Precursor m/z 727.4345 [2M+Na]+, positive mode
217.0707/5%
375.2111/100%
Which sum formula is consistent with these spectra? C16H28N6O3. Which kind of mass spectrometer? Bruker timsTOF Pro 2. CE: stepped 20/40/60 eV. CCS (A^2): 261.6.
